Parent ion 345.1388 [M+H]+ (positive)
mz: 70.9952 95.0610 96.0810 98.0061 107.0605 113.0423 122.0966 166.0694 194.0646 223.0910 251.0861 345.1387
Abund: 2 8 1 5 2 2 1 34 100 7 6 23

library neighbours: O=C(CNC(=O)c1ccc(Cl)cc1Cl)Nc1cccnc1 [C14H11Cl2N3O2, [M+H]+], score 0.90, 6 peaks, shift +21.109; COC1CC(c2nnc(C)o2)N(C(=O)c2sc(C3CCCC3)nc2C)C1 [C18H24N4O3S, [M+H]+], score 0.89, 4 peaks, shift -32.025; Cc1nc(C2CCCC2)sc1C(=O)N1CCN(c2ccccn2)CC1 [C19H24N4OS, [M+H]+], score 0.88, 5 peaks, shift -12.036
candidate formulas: C17H20N4O2S (+2.4 ppm), C14H26F2O3S2 (+6.9 ppm), C11H25N2O8P (-9.7 ppm); 72 CHNOPSFCl formulas within 10 ppm
formula: C17H20N4O2S
fragments: 194.0646 C10H12NOS+; 166.0694 C9H12NS+; 95.0610 C5H7N2+
rdbe: 10
groups: amide; pyridine; thiazole
smiles: Cc1nc(C2CCCC2)sc1C(=O)NCC(=O)Nc1cccnc1
instrument: Bruker timsTOF Pro 2
collision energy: 20/40/60 eV combined
ccs: 195.6
